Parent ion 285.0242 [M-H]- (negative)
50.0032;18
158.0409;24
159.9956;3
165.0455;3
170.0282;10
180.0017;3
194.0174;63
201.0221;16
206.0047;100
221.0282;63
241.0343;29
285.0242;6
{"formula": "C12H9ClF2N2O2", "fragments": "241.0343 C11H8ClF2N2-, 221.0282 C11H7ClFN2-, 201.0221 C11H6ClN2-", "neutral_losses": "CO2 (carbon dioxide) to 241.0343", "rdbe": "8", "smiles": "c1(Cl)cccc(-n2nc(C)c(C(=O)O)c2C(F)F)c1", "name": "1-(3-chlorophenyl)-5-(difluoromethyl)-3-methyl-1H-pyrazole-4-carboxylic acid", "instrument": "Orbitrap ID-X, MSn scans merged into one pseudo-MS2", "collision_energy": "merged NCE 15/20/40/60"}
